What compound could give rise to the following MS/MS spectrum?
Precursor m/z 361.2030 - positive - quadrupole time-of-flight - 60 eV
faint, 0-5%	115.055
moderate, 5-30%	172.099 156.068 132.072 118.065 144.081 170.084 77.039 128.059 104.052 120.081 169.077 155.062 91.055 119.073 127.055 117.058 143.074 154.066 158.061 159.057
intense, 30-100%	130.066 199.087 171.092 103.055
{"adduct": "[M+H]+", "formula": "C22H24N4O", "smiles": "Cc1cc(C)n(-c2ccc(C(=O)N3CCN(c4ccccc4)CC3)cc2)n1"}
